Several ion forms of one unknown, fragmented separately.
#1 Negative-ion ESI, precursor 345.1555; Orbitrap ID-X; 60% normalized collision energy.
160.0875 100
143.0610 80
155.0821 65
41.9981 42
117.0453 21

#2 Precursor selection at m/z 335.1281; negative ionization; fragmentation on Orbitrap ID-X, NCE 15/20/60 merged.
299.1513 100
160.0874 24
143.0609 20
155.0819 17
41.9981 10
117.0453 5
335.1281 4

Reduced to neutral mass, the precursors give 300.1573 from 345.1555 as [M+HCOO]-; 300.1587 from 335.1281 as [M+Cl]-.
Identify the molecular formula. C16H20N4O2. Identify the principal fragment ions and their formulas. from the [M+HCOO]- precursor, 160.0875 C9H10N3-, 155.0821 C7H11N2O2-, 143.0610 C9H7N2-, 117.0453 C7H5N2-, 41.9981 CNO-. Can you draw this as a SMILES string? CC(NC(=O)C1CCN(C)C(=O)C1)c1nc2ccccc2[nH]1.
